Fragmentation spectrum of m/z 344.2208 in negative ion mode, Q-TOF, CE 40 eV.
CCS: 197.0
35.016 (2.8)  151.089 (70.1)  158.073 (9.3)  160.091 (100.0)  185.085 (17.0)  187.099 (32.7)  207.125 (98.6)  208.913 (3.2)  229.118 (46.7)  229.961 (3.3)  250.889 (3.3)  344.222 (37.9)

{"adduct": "[M-H]-", "candidate_formulas": "C17H27N7O (+1.1 ppm), C14H28FN7O2 (-2.2 ppm), C16H31N3O5 (+4.9 ppm), C19H36ClNS (+6.9 ppm); 16 CHNOPSFCl formulas within 10 ppm", "formula": "C17H27N7O", "rdbe": "8", "smiles": "COC1CC(c2nc(C3CC3)n[nH]2)N(Cc2ncnn2C(C)(C)C)C1"}
